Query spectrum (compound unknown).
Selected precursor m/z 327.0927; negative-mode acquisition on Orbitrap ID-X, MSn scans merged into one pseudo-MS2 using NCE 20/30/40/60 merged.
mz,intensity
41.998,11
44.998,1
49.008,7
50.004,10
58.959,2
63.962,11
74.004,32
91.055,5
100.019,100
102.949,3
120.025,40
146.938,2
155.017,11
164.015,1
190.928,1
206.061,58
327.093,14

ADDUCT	[M-H]-
FORMULA	C21H13FN2O
SMILES	N#Cc1ccc(C(=O)Nc2ccc3c(c2)Cc2ccccc2-3)c(F)c1
NAME	4-cyano-N-(9H-fluoren-2-yl)-2-fluorobenzamide
